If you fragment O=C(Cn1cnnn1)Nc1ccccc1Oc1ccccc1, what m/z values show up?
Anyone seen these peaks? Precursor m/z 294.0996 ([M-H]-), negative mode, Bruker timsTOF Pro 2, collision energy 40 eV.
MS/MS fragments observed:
107.038; 18
108.045; 5
109.016; 10
184.077; 100
